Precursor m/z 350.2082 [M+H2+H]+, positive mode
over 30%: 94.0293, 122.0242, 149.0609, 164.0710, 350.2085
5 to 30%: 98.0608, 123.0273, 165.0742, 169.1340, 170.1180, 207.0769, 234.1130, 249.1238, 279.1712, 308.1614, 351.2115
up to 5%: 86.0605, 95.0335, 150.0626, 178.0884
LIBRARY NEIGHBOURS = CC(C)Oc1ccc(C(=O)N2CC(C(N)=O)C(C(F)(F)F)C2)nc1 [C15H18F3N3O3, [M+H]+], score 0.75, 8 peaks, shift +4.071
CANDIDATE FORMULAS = C18H31ClFNS (+0.9 ppm), C18H25N3O4 (+2.2 ppm), C12H26N7O3P (+5.2 ppm), C17H28F2NO2P (+7.8 ppm); 35 CHNOPSFCl formulas within 10 ppm
FORMULA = C18H25N3O4
SMILES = CC(C)Oc1cncc(C(=O)NC2CCN(C3CCOCC3)C2=O)c1
INSTRUMENT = Bruker timsTOF Pro 2
COLLISION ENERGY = 20/40/60 eV combined
CCS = 191.1
